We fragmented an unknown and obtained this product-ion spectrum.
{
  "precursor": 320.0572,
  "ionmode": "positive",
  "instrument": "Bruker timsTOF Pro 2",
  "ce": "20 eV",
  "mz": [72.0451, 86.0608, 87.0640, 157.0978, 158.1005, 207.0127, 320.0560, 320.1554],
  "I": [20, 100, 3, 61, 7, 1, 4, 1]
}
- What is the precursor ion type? [M+H]+
- Exact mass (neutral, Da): 319.0490
- Fragment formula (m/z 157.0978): C7H13N2O2+
- What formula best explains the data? C12H15Cl2N3O3
- What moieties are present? amide; secondary amine; pyridine; morpholine; aryl chloride
- Tentative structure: O(CCNC(=O)C1COCCN1)c1ncc(Cl)cc1Cl
